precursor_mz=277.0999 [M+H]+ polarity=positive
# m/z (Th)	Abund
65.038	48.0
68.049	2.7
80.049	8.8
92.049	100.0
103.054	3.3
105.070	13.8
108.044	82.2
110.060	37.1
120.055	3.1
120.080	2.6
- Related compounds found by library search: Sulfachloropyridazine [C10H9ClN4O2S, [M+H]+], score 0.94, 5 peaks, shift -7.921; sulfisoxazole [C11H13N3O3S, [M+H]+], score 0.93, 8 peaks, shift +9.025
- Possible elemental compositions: C14H16N2O2S (-2.3 ppm), C7H19ClFN4O2P (+2.9 ppm), C7H13FN8OS (+3.3 ppm), C15H17O3P (+4.0 ppm), C10H19ClF2O4 (-5.0 ppm); 21 CHNOPSFCl formulas within 5 ppm
- Which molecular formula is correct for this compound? C14H16N2O2S
- Ring/double-bond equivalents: 8
- Ontology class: Benzene and substituted derivatives / Benzenesulfonamides
- SMILES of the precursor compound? Nc1ccc(S(=O)(=O)NCCc2ccccc2)cc1
- MS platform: Orbitrap ID-X
- Energy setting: NCE 60
